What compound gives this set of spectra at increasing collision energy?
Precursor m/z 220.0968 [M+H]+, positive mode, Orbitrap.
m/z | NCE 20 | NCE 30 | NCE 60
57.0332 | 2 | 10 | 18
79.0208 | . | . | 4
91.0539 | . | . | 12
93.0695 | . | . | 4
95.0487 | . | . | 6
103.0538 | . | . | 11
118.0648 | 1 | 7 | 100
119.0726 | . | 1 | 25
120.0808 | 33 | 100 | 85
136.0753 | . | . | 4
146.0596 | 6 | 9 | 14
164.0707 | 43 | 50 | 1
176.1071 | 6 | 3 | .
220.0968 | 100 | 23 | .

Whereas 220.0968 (C12H14NO3+) is the most intense fragment under gentle conditions, 118.0648 (C8H8N+) prevails under harsh ones.
1. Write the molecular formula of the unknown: C12H13NO3
2. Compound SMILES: c12cc(C(=O)O)ccc1N(C(=O)CC)CC2
3. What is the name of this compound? 1-Propionylindoline-5-carboxylic acid
